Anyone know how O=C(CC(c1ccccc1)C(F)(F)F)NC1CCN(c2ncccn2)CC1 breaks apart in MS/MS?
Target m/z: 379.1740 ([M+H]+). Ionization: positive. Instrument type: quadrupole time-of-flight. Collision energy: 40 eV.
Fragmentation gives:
strong (>30%): 162.1031 [C9H12N3+] 108.0562 134.0719
medium (5-30%): 109.0494 173.0580 [C9H8F3+]
weak (<5%): 160.0872 [C9H10N3+] 96.0565
